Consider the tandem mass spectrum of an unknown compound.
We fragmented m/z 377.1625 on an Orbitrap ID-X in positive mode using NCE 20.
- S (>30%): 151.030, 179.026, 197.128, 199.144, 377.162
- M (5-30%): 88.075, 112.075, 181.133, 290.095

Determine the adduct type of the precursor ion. [M+H-H2O]+. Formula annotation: C20H27ClN2O4. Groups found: amide; alcohol; benzene ring; piperidine; morpholine; aryl chloride. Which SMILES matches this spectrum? CCC(O)(C(=O)N1CCC(C(=O)N2CCOCC2)CC1)c1cccc(Cl)c1.
